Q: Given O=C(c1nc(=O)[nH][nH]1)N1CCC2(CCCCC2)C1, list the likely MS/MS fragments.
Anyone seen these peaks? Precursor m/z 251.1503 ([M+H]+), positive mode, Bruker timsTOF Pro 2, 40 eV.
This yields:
251.151:9[C12H19N4O2+] 141.041:9[C4H5N4O2+] 129.041:15[C3H5N4O2+] 112.014:100[C3H2N3O2+] 95.086:4[C7H11+] 84.019:4[C2H2N3O+] 81.070:26[C6H9+] 79.055:7[C6H7+] 67.054:4[C5H7+]
Collision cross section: 157.9
